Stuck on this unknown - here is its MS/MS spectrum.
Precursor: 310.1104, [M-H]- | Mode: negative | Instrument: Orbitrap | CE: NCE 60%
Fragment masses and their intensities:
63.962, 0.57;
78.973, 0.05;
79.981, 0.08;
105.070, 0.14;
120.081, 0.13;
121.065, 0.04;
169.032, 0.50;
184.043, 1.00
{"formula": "C15H21NO4S", "class": "Benzenesulfonamides", "smiles": "Cc1ccc(C)c(S(=O)(=O)NC2(C(=O)O)CCCCC2)c1"}
